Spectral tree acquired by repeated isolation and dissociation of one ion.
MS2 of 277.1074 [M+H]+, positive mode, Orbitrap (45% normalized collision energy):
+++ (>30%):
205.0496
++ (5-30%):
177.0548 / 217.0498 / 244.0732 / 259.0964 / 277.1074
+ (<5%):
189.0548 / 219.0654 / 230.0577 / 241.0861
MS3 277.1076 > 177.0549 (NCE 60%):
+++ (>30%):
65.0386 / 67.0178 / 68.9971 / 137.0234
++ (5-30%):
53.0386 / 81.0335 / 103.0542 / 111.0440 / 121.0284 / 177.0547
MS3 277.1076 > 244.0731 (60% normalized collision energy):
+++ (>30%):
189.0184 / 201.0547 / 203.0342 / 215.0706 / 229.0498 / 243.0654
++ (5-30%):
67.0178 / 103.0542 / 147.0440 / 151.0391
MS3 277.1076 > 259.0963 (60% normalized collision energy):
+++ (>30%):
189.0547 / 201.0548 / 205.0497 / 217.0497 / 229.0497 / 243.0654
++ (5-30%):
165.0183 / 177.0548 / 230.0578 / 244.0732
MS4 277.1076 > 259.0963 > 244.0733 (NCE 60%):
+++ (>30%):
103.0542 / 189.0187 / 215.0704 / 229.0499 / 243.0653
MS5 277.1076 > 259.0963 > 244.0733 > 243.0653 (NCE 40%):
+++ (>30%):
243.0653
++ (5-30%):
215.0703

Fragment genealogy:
C15H17O5+ -(C5H8O2)-> C10H9O3+
C15H17O5+ -(CH5O)-> C14H12O4+
C15H17O5+ -(H2O)-> C15H15O4+ -(CH3)-> C14H12O4+ -(H)-> C14H11O4+
formula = C15H16O5
np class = Polyketides / Chromanes
smiles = Cc1cc(=O)c2c(O)c3c(cc2o1)OC(C(C)(C)O)C3
name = Visammiol
